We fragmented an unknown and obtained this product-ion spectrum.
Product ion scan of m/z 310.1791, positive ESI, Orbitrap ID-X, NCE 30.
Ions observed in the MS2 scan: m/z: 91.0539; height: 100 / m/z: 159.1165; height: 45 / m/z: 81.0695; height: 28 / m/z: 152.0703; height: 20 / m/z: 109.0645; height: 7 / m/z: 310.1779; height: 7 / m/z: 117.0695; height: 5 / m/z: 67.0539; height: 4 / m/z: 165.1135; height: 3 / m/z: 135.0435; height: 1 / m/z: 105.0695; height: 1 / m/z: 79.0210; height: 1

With [M+H]+ as the ion type, we get M = 310.1791 - 1.0073 = 309.1718.
Only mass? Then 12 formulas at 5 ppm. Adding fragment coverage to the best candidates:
C15H24ClN5 -0.6 ppm, 87%
C13H20FN7O +1.6 ppm, 90%
C20H23NO2 -3.4 ppm, 98%
m/z 152.0703 -> C8H10NO2+ (from C20H23NO2); no match within C13H20FN7O.
Highest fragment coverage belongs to C20H23NO2, which deviates by -3.4 ppm and has RDBE 10.
Fragment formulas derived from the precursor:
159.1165 C12H15+, loss of C8H9NO2
152.0703 C8H10NO2+, loss of C12H14
117.0695 C9H9+, loss of C11H15NO2
109.0645 C7H9O+, loss of C13H15NO
91.0539 C7H7+, loss of C13H17NO2; benzyl/tropylium
81.0695 C6H9+, loss of C14H15NO2
67.0539 C5H7+, loss of C15H17NO2
Structure: O(C)c1cccc(C(=O)NC(c2ccccc2)C2CCCC2)c1 (C20H23NO2).
